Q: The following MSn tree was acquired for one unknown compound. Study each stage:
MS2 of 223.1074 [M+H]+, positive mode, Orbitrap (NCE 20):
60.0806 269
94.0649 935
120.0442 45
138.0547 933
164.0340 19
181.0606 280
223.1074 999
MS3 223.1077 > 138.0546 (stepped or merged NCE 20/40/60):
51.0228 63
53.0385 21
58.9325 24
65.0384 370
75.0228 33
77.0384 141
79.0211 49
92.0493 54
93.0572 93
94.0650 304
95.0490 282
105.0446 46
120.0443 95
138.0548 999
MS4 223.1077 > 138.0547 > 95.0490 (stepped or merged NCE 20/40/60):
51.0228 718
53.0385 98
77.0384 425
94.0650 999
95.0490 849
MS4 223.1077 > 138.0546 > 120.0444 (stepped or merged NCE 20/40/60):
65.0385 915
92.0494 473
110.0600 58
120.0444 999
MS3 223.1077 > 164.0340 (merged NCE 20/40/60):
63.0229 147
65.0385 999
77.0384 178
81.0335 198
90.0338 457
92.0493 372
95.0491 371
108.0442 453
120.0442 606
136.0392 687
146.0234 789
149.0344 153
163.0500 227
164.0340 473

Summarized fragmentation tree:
C11H15N2O3+ -(C4H7NO)-> C7H8NO2+ -(CHNO)-> C6H7O+
C11H15N2O3+ -(C4H7NO)-> C7H8NO2+ -(H2O)-> C7H6NO+
C11H15N2O3+ -(C3H9N)-> C8H6NO3+
- Determine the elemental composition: C11H14N2O3
- Tentative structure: CC(C)NC(=O)Nc1ccc(C(=O)O)cc1
